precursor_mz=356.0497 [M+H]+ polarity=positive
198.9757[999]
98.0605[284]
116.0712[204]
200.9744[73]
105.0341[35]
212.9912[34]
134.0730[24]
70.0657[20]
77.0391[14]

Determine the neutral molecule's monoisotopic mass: 355.0419. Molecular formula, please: C15H18BrNO4. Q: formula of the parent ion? C15H19BrNO4+. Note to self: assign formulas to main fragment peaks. 212.9912 C9H10BrO+; 198.9757 C8H8BrO+; 116.0712 C5H10NO2+; 105.0341 C7H5O+; 98.0605 C5H8NO+. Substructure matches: carboxylic acid; amide; methoxy; benzene ring; pyrrolidine; aryl bromide. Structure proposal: COc1ccc(CCC(=O)N2CCC(C(=O)O)C2)cc1Br. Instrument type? Bruker timsTOF Pro 2. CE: 40 eV. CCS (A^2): 174.8.
